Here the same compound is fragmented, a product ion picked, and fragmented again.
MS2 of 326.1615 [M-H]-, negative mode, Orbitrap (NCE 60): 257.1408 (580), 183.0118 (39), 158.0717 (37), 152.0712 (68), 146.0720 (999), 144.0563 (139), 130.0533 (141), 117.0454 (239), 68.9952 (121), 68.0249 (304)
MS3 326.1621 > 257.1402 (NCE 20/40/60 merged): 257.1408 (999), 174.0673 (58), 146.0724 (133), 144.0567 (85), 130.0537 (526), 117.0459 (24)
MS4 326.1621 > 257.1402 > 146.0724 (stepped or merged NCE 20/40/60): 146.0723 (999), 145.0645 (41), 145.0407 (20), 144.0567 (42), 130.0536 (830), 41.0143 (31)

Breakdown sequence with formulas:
C17H20N5O2- -(C3H3NO)-> C14H17N4O- -(C6H9NO)-> C8H8N3-
What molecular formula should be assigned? C17H21N5O2. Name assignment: 1-acetyl-N-{[3-(1H-1,2,4-triazol-1-yl)phenyl]methyl}piperidine-2-carboxamide. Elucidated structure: CC(=O)N1CCCCC1C(=O)NCc1cccc(-n2cncn2)c1.
